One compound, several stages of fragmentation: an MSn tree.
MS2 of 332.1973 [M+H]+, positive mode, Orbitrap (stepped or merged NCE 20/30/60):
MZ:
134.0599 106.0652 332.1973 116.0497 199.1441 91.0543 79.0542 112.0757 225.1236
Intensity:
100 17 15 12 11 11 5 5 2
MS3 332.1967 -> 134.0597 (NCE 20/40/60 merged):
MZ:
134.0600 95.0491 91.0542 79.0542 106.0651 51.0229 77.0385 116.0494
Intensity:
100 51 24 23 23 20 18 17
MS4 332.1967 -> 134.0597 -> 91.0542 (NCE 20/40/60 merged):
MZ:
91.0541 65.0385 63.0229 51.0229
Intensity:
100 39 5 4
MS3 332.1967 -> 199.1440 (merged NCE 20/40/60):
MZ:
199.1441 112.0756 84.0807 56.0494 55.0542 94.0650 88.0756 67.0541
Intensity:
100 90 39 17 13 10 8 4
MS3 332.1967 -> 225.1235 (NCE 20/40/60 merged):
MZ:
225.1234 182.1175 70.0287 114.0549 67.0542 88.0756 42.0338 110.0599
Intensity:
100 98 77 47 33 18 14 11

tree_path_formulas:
C18H26N3O3+ -(C10H18N2O2)-> C8H8NO+ -(CHNO)-> C7H7+
C18H26N3O3+ -(C8H7NO)-> C10H19N2O2+
C18H26N3O3+ -(C7H9N)-> C11H17N2O3+
Formula	C18H25N3O3
Smiles	C1COCCN1C(=O)C1CCN(C(=O)c2ccccc2NC)CC1
